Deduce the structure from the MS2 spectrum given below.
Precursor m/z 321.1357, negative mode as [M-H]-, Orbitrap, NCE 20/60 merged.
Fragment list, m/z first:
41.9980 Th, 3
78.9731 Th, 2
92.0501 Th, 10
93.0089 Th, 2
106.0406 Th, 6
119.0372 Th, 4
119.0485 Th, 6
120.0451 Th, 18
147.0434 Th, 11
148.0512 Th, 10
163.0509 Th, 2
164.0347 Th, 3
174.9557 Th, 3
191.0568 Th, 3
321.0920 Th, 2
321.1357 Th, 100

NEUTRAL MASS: 322.1430
FRAGMENTS: 148.0512 C7H6N3O-, 147.0434 C7H5N3O-, 119.0485 C6H5N3-, 106.0406 C5H4N3-, 41.9980 CNO-
DIAGNOSTIC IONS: 41.9980 = cyanate
FORMULA: C18H18N4O2
SMILES: Cc1cc2[nH]c(=O)c(C(=O)N3CCC(c4ccccc4)C3)cn2n1
